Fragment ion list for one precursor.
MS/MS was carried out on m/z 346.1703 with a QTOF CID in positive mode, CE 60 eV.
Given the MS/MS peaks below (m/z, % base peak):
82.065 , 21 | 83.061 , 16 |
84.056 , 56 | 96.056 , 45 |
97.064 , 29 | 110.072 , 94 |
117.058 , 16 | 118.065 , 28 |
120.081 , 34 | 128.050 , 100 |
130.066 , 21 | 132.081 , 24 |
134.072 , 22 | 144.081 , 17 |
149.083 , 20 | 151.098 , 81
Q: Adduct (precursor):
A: [M+H]+
Q: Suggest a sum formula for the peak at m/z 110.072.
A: C5H8N3+
Q: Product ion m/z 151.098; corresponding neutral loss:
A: C10H13NOS
Q: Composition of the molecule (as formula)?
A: C17H23N5OS
Q: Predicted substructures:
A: amide, tertiary amine, thioether, benzene ring
Q: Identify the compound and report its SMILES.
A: CSCCc1ccccc1NC(=O)C1Cn2c(C)nnc2CN1C
